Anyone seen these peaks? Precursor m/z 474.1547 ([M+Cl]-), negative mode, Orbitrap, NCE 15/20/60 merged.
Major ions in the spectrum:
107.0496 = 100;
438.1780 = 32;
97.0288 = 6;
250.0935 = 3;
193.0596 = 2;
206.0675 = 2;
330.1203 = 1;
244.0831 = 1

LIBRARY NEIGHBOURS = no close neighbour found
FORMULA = C22H25N5O5
NEUTRAL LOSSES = ClH (hydrogen chloride) to 438.1780
SMILES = Cc1ccccc1OCC(O)Cn1c(NCc2ccco2)nc2c1c(=O)n(C)c(=O)n2C
